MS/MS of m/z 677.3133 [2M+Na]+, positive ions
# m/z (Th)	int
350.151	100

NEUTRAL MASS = 327.1617
FORMULA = C15H25N3O3S
FRAGMENTS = 350.151 C15H25N3NaO3S+
INSTRUMENT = Bruker timsTOF Pro 2
COLLISION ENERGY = 20/40/60 eV combined
CCS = 263.8
